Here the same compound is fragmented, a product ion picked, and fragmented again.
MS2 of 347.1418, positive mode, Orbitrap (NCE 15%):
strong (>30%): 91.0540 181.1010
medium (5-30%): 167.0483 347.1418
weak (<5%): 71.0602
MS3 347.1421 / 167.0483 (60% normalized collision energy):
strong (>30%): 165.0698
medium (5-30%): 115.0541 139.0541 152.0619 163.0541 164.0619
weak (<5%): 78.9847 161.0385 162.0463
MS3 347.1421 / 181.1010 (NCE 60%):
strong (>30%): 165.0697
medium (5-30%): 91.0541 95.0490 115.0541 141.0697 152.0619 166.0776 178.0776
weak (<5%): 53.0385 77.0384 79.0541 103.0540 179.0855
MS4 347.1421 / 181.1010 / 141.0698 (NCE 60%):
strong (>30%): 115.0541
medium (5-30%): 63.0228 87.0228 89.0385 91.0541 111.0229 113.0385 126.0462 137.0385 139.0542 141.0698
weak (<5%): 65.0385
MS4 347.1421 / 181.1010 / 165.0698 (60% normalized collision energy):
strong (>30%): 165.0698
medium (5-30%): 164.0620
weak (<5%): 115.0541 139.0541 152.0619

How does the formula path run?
C18H23N2O3S+, minus C14H12 gives C4H11N2O3S+
Adduct	[M+H]+
Formula	C18H22N2O3S
Smiles	CS(=O)(=O)N(CC(=O)N(C)Cc1ccccc1)Cc1ccccc1
